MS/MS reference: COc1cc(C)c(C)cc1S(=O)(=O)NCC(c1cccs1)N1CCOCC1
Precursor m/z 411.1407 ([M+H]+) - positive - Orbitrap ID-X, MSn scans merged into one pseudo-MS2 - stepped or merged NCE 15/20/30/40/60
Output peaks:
[
411.1400 / 11 "C19H27N2O4S2+"
324.0719 / 33 "C15H18NO3S2+"
260.1103 / 23
217.0530 / 20
199.0423 / 14 "C9H11O3S+"
183.0473 / 45 "C9H11O2S+"
167.0524 / 9 "C9H11OS+"
153.0367 / 12 "C8H9OS+"
140.0163 / 11
125.0414 / 13 "C7H9S+"
125.0292 / 100 "C6H7NS+"
124.0214 / 10 "C6H6NS+"
123.0803 / 11 "C8H11O+"
107.0854 / 10 "C8H11+"
105.0697 / 19 "C8H9+"
97.0105 / 16 "C5H5S+"
91.0541 / 12 "C7H7+"
88.0755 / 15 "C4H10NO+"
80.0493 / 24 "C5H6N+"
79.0541 / 9
]
